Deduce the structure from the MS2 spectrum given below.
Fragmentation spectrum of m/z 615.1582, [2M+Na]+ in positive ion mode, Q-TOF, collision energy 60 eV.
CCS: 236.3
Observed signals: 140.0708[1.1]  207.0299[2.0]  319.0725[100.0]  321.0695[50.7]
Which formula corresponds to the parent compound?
C13H14ClFN4O
Deduced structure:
CCCc1nc(C(N)=O)nn1Cc1ccc(Cl)cc1F
What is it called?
1-[(4-chloro-2-fluorophenyl)methyl]-5-propyl-1H-1,2,4-triazole-3-carboxamide
